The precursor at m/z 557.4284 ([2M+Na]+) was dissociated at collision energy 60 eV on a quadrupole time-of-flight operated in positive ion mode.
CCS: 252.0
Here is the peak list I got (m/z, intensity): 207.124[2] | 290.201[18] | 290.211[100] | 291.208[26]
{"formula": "C16H29NO2", "smiles": "C1CCCCC1CC(CC)C(=O)N1CCC(O)CC1"}
